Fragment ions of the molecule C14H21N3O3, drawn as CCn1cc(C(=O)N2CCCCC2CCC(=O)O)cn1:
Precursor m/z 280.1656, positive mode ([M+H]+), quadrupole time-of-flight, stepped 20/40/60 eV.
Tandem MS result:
>30%: 123.0559 [C6H7N2O+], 95.0247 [C4H3N2O+]. 5-30%: 140.1078 [C8H14NO+], 280.1663 [C14H22N3O3+].
